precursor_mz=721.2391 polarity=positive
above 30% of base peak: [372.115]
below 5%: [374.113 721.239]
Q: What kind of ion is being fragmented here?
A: [2M+Na]+
Q: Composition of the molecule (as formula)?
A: C20H19N3OS
Q: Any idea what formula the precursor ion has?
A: C40H38N6NaO2S2+
Q: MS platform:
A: Bruker timsTOF Pro 2
Q: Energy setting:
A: 20/40/60 eV combined
Q: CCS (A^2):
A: 262.1
